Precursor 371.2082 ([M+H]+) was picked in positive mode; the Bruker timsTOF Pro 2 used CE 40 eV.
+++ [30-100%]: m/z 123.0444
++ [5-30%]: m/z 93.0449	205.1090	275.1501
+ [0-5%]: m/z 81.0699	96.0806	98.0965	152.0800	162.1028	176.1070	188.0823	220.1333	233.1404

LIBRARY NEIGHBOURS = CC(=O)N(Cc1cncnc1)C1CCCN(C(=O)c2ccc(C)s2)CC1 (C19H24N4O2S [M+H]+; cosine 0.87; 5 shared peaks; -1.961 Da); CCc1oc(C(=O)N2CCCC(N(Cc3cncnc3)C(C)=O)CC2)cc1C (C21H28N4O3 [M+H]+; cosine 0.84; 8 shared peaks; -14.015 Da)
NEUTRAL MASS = 370.2005
FORMULA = C20H26N4O3
FRAGMENTS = 275.1501 C14H19N4O2+, 205.1090 C10H13N4O+, 123.0444 C7H7O2+
SMILES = CC(=O)N(Cc1cncnc1)C1CCCN(C(=O)c2oc(C)cc2C)CC1
